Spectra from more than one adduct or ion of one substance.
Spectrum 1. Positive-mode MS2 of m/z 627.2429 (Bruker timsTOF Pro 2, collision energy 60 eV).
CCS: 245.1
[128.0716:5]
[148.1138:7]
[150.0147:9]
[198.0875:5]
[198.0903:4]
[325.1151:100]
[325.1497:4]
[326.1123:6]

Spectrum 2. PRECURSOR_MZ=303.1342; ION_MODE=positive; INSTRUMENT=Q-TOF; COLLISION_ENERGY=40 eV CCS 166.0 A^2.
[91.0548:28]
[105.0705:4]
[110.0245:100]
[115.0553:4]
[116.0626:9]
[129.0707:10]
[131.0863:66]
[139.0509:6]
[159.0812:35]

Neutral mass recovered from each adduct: 302.1268 from 627.2429 as [2M+Na]+, 302.1269 from 303.1342 as [M+H]+.
{"formula": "C16H18N2O4", "fragments": "from the [2M+Na]+ precursor, 325.1151 C16H18N2NaO4+; 148.1138 C10H14N+", "smiles": "Cc1ccccc1CC(CNC(=O)c1ncoc1C)C(=O)O"}
